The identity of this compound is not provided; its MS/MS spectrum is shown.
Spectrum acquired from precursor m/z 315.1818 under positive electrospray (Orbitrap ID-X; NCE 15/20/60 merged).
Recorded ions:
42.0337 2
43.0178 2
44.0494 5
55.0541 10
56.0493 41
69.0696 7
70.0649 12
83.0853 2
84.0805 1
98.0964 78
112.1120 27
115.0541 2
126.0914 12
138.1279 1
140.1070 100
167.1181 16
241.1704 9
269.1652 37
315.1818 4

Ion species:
[M+H]+
State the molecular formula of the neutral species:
C17H22N4O2
SMILES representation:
CC1CCN(C(=O)Cn2cc(C(O)c3ccccc3)nn2)CC1
